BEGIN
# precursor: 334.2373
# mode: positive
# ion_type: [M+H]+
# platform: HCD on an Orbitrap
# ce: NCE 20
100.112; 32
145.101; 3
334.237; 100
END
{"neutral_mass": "333.2304", "formula": "C20H31NO3", "fragments": "100.112 C6H14N+", "class": "Benzene and substituted derivatives", "smiles": "CCN(CC)CCOCCOC(=O)C1(c2ccccc2)CCCC1", "name": "carbetapentane"}
